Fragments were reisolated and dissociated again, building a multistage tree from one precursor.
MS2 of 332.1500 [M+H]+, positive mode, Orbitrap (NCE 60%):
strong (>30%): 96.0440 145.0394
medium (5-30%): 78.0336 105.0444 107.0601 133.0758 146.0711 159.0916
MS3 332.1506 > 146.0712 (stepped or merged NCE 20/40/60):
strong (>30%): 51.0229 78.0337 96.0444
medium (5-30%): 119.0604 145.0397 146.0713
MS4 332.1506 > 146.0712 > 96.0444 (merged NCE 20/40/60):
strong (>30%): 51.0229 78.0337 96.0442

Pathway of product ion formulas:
C19H18N5O+ -(C11H10N2O)-> C8H8N3+
What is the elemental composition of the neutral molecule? C19H17N5O
Report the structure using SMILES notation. Cc1nc2ccccc2n1C1CN(c2cc(=O)n3ccccc3n2)C1
